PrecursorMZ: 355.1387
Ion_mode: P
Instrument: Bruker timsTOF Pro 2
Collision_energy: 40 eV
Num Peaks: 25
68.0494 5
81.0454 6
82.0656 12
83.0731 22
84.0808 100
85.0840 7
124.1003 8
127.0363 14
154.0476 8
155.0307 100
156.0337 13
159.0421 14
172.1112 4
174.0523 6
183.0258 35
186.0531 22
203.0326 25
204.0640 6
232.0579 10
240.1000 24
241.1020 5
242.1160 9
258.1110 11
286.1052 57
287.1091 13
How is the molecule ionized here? [M+H]+. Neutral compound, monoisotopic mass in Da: 354.1304. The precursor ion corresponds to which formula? C16H18F3N4O2+. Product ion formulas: 286.1052 C14H15F3NO2+; 240.1000 C13H13F3N+; 203.0326 C9H6F3O2+; 186.0531 C9H7F3N+; 183.0258 C9H5F2O2+; 155.0307 C8H5F2O+; 84.0808 C5H10N+; 83.0731 C5H9N+. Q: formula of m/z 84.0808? C5H10N+. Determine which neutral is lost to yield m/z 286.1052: C2H3N3. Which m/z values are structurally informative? 84.0808 = tetrahydropyridinium (piperidine type). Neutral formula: C16H17F3N4O2. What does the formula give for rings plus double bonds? 9. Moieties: carboxylic acid; tertiary amine; benzene ring; piperidine; trifluoromethyl. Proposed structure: O=C(O)C(c1ccccc1C(F)(F)F)N1CCCC(n2ccnn2)C1.
